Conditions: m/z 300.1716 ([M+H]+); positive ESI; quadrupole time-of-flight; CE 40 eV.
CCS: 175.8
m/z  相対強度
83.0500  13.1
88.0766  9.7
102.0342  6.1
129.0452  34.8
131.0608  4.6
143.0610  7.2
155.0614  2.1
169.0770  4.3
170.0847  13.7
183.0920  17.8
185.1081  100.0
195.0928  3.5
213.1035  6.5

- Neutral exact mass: 299.1634
- Top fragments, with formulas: 185.1081 C12H13N2+, 183.0920 C12H11N2+, 129.0452 C8H5N2+
- What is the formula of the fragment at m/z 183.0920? C12H11N2+
- Which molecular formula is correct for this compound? C17H21N3O2
- What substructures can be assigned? amide; aniline nitrogen; nitrile; benzene ring; morpholine; pyrrolidine
- Top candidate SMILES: CC1CN(c2ccc(C#N)cc2)CC1C(=O)N1CCOCC1
